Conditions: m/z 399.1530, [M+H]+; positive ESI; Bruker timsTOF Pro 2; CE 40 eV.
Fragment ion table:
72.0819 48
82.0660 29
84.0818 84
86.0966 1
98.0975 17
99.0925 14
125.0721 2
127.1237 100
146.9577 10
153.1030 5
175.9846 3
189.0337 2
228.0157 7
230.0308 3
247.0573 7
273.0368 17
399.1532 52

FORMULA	C17H26N4O3S2
SMILES	O=C(NCC1CCN(S(=O)(=O)c2cccs2)C1)N1CCN2CCC1CC2
NAME	N-{[1-(thiophene-2-sulfonyl)pyrrolidin-3-yl]methyl}-1,4-diazabicyclo[3.2.2]nonane-4-carboxamide
